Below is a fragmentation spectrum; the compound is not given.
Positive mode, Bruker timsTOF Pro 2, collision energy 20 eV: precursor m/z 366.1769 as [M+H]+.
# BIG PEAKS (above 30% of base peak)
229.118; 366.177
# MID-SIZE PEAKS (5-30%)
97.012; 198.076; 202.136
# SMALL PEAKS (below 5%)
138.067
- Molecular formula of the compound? C17H24FN5OS
- Structure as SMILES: CN(CC1CC(F)CN1Cc1cccs1)C(=O)NCCn1cccn1
